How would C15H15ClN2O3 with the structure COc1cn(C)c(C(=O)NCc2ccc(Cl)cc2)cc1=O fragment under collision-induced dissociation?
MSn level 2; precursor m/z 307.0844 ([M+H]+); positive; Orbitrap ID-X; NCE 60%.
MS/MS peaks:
strong (>30%): 125.0468 125.0149
medium (5-30%): 140.0703 97.0519 139.0625
weak (<5%): 195.0763 307.0848 124.0390 183.0763 126.0545 138.0546 166.0495 140.0259 96.0440
